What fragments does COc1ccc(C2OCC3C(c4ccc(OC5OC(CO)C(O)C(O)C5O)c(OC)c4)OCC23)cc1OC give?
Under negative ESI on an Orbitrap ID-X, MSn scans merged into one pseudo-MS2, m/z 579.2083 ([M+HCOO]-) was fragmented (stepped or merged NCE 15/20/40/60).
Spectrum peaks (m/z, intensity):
       mz Abundance assignment
   44.998        67     CHO2-
  121.029        38   C7H5O2-
  356.126        49 C20H20O6-
  371.149       100 C21H23O6-
  579.208        74
